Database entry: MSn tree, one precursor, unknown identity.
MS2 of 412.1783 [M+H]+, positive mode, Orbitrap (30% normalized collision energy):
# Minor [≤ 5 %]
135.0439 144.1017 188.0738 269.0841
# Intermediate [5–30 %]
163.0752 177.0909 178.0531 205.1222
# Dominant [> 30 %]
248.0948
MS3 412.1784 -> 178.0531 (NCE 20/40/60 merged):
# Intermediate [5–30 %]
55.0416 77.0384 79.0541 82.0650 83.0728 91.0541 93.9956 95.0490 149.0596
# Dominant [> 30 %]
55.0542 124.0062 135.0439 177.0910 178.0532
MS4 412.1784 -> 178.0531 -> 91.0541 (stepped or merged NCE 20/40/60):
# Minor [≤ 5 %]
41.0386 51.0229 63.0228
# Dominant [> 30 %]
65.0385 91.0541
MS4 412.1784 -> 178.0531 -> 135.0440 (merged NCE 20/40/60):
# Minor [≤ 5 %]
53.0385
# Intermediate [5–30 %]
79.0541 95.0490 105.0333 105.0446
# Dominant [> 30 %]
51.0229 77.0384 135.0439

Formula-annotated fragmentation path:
C20H30NO6S+ -(C14H18O3)-> C6H12NO3S+
FORMULA	C20H29NO6S
SMILES	COC(=O)C1CCN(S(=O)(=O)CCCOc2cccc3c2OC(C)(C)C3)CC1
